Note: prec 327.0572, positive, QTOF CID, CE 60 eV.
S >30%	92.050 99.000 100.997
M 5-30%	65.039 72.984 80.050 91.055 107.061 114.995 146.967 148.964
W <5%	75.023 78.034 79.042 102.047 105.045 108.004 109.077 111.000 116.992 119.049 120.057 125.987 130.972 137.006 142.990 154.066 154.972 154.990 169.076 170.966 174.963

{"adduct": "[M+H]+", "formula": "C14H15ClN2O3S", "precursor_ion": "C14H16ClN2O3S+", "fragments": "146.967 C5H4ClOS+; 130.972 C5H4ClS+; 111.000 C6H4Cl+; 107.061 C6H7N2+; 99.000 C5H4Cl+; 92.050 C6H6N+; 91.055 C7H7+; 80.050 C5H6N+", "smiles": "CCOc1ccc(Cl)cc1S(=O)(=O)NCc1ccccn1"}
